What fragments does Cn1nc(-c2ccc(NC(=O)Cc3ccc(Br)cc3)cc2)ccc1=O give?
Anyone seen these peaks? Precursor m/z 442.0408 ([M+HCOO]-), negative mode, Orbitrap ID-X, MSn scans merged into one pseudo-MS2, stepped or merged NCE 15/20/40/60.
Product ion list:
(396.035,56%)[C19H15BrN3O2-] (200.082,2%) (168.965,8%)[C7H6Br-] (78.918,100%)[Br-]
